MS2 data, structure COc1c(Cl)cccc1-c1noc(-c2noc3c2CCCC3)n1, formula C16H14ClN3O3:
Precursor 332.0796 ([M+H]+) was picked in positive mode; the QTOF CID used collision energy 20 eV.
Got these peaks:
S (30-100%) at m/z 150.0556.
M (5-30%) at m/z 122.0607 [C7H8NO+],209.0119 [C9H6ClN2O2+],286.0741 [C15H13ClN3O+],288.0821,304.0850 [C15H15ClN3O2+],332.0803 [C16H15ClN3O3+].
